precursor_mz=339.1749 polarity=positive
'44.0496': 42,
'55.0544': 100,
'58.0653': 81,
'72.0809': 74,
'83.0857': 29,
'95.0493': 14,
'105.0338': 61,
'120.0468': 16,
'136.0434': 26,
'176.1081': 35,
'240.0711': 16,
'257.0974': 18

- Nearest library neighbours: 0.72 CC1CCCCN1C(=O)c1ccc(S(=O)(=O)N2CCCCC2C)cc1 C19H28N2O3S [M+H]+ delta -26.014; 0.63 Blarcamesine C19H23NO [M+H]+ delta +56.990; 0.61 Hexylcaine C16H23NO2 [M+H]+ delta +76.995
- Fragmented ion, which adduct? [M+H]+
- Formula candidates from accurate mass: C14H27FN2O4S (+0.2 ppm), C14H25ClF2N4O (-2.6 ppm), C17H26N2O3S (+3.6 ppm), C16H29Cl2FN2 (-4.6 ppm), C16H28ClFO4 (+4.8 ppm); 22 CHNOPSFCl formulas within 5 ppm
- Molecular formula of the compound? C17H26N2O3S
- Best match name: N-cyclohexyl-4-(diethylsulfamoyl)benzamide
- Assigned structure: CCN(CC)S(=O)(=O)c1ccc(C(=O)NC2CCCCC2)cc1
- Which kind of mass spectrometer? Orbitrap ID-X
- CE: NCE 60
